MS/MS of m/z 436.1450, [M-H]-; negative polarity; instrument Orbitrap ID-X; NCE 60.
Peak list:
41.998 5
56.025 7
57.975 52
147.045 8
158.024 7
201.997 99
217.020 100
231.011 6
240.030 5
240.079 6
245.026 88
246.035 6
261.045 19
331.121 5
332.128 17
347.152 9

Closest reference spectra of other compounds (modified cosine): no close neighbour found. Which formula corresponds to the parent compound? C22H23N5O3S. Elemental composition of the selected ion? C22H22N5O3S-. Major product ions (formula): 261.045 C11H9N4O2S-; 147.045 C9H7O2-; 57.975 CNS-; 41.998 CNO-. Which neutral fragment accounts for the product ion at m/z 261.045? C11H13NO. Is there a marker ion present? 41.998 = cyanate. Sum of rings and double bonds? 14. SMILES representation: COc1cccc2cc(-c3nnc(SCC(=O)Nc4ccccc4C(C)C)n3N)oc12.
